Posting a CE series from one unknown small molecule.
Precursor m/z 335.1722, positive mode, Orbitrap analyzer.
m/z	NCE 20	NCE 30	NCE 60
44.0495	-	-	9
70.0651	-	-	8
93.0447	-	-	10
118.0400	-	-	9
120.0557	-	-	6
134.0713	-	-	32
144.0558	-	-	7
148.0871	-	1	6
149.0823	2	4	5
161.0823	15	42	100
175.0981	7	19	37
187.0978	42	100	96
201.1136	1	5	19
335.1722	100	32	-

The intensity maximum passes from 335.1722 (C17H19N8+) at low energy to 161.0823 (C8H9N4+) at high energy.
ADDUCT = [M+H]+
FRAGMENTS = 201.1136 C11H13N4+, 187.0978 C10H11N4+, 175.0981 C9H11N4+, 161.0823 C8H9N4+, 134.0713 C7H8N3+
FORMULA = C17H18N8
SMILES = Cc1cc(N2CCN(c3ncnc4cc[nH]c34)CC2)n2nccc2n1
NAME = 1-{5-methylpyrazolo[1,5-a]pyrimidin-7-yl}-4-{5H-pyrrolo[3,2-d]pyrimidin-4-yl}piperazine
